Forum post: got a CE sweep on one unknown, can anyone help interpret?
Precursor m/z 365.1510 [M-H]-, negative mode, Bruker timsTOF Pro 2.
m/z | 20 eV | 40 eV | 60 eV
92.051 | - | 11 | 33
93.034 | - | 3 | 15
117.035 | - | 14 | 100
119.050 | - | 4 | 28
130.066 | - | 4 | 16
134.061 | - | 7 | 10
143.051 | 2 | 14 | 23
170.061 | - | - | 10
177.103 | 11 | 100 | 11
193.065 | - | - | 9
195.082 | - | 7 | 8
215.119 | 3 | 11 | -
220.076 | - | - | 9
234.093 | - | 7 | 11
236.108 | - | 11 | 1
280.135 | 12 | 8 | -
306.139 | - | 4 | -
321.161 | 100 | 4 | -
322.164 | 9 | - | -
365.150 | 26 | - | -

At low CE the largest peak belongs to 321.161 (C20H21N2O2-); by high CE, 117.035 (C8H5O-) is largest.
Note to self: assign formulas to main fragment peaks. 321.161 C20H21N2O2-, 215.119 C13H15N2O-, 177.103 C10H13N2O-, 170.061 C11H8NO-, 143.051 C10H7O-, 130.066 C9H8N-, 119.050 C8H7O-, 117.035 C8H5O-
Which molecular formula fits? C21H22N2O4
What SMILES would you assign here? CCCN(C(=O)c1ccc(C(=O)O)c(C)n1)C(C)c1cc2ccccc2o1
